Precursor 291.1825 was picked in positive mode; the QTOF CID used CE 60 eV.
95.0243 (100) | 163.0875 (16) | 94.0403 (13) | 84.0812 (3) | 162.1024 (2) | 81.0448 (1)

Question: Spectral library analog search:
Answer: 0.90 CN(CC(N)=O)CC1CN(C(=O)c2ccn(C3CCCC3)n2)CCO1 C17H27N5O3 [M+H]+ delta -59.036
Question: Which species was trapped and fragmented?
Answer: [M+H]+
Question: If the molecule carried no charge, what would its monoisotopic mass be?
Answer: 290.1743
Question: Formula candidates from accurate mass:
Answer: C15H22N4O2 (+3.3 ppm), C15H30OS2 (+4.9 ppm), C12H26N4O2S (-8.4 ppm); 12 CHNOPSFCl formulas within 10 ppm
Question: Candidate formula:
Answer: C15H22N4O2
Question: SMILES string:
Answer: CC1C(=O)NCCCN1C(=O)c1ccn(C2CCCC2)n1
